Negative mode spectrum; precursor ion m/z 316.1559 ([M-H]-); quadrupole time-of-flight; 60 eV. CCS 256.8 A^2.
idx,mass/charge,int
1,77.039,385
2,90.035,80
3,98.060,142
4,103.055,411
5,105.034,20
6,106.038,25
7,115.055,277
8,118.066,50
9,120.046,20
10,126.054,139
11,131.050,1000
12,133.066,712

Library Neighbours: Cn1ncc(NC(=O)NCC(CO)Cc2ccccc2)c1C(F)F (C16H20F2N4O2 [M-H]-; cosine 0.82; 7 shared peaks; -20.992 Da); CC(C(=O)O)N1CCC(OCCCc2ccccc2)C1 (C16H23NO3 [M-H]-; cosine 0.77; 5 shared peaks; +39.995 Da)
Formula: C18H23NO4
Fragments: 133.066 C9H9O-, 126.054 C6H8NO2-, 118.066 C8H8N-, 115.055 C9H7-, 103.055 C8H7-, 98.060 C5H8NO-, 90.035 C6H4N-, 77.039 C6H5-
Smiles: O=C(O)C1(C(=O)N2CCC(OCCCc3ccccc3)C2)CC1
Name: 1-[3-(3-phenylpropoxy)pyrrolidine-1-carbonyl]cyclopropane-1-carboxylic acid
